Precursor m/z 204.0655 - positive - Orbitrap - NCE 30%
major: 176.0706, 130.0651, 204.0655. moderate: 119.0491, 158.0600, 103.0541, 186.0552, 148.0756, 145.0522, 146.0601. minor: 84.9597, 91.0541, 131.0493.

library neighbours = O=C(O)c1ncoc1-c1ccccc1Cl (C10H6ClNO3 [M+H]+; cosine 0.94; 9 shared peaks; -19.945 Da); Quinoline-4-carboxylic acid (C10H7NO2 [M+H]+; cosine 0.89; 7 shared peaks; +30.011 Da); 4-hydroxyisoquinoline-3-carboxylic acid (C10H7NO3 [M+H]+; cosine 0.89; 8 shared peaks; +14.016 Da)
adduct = [M+H]+
formula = C11H9NO3
fragments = 186.0552 C11H8NO2+; 176.0706 C10H10NO2+; 158.0600 C10H8NO+; 145.0522 C9H7NO+; 130.0651 C9H8N+
smiles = Cc1ccc(-c2ocnc2C(=O)O)cc1
